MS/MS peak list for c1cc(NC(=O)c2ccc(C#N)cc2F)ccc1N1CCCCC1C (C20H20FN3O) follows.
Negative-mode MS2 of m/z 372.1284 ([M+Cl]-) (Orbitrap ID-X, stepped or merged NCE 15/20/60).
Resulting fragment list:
mz,intensity
100.019,32
120.025,83
336.152,100
